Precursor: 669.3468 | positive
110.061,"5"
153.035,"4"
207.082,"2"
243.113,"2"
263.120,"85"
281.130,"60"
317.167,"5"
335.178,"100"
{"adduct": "[2M+H]+", "formula": "C18H23FN2O3", "groups": "amide, lactam, benzene ring, aryl fluoride", "smiles": "O=C1CCC(CCNC(=O)c2ccc(F)c(COCC3CC3)c2)N1", "instrument": "Bruker timsTOF Pro 2", "collision_energy": "40 eV", "ccs": "237.4"}
